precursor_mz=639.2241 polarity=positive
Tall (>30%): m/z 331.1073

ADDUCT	[2M+Na]+
FORMULA	C15H17FN2O4
INSTRUMENT	Bruker timsTOF Pro 2
COLLISION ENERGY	20/40/60 eV combined
CCS	247.0
